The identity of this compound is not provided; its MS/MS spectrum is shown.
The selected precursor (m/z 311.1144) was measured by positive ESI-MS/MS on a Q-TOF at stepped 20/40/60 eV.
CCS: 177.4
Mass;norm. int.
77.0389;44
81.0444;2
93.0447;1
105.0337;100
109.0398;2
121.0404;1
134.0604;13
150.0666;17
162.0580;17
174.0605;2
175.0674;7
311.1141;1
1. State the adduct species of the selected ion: [M+H]+
2. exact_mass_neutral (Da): 310.1066
3. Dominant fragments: 150.0666 C7H8N3O+; 134.0604 C8H8NO+; 105.0337 C7H5O+; 77.0389 C6H5+
4. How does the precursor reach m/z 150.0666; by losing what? C9H7NO2
5. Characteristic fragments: 105.0337 = benzoyl; 77.0389 = phenyl
6. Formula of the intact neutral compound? C16H14N4O3
7. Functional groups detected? amide; benzene ring; pyridine
8. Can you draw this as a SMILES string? Cc1noc2ncc(NC(=O)CNC(=O)c3ccccc3)cc12
